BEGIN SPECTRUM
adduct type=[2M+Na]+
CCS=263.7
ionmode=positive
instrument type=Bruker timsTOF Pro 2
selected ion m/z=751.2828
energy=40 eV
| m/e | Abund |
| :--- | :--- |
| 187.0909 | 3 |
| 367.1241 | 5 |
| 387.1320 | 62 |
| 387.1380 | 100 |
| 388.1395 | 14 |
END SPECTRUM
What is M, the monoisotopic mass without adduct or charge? 364.1459
What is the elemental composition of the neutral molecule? C16H18F2N6O2
